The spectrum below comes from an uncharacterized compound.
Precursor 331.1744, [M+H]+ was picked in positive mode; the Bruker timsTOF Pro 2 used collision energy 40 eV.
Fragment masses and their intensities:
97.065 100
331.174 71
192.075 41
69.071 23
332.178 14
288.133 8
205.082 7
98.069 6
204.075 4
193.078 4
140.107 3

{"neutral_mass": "330.1667", "precursor_ion": "C15H22F3N4O+", "fragments": "192.075 C7H9F3N3+, 97.065 C6H9O+, 69.071 C5H9+", "formula": "C15H21F3N4O", "rdbe": "6", "groups": "amide, trifluoromethyl", "smiles": "O=C(N(C)Cc1nnc2n1CCCC2C(F)(F)F)C1(CC)CC1"}
